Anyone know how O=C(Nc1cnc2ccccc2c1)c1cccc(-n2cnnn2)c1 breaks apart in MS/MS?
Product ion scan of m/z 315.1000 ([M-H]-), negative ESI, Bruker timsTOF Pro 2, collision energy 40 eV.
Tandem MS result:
- TALL (30-100%): 117.045
- MEDIUM (5-30%): 116.037 116.050 143.061 169.041 287.093
- SHORT (0-5%): 90.035 141.044 244.089 269.082 285.079 286.078
